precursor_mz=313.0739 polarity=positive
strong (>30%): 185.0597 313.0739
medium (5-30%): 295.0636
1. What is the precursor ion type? [M+H]+
2. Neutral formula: C17H13ClN2O2
3. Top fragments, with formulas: 295.0636 C17H12ClN2O+; 185.0597 C12H9O2+
4. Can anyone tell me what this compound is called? N-(5-chloropyridin-2-yl)-3-methoxynaphthalene-2-carboxamide
5. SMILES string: c12ccccc1cc(OC)c(C(=O)Nc1ccc(Cl)cn1)c2
6. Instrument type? Orbitrap ID-X
7. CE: NCE 20%
